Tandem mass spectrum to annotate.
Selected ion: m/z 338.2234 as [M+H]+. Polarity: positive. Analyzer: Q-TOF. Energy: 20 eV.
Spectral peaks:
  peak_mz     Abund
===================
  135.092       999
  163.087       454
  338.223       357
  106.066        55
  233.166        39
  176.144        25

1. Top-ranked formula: C21H27N3O
2. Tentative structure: CC(NCC(=O)N1CCC(Cc2ccccc2)CC1)c1ccccn1
3. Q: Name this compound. 1-(4-benzylpiperidin-1-yl)-2-{[1-(pyridin-2-yl)ethyl]amino}ethan-1-one
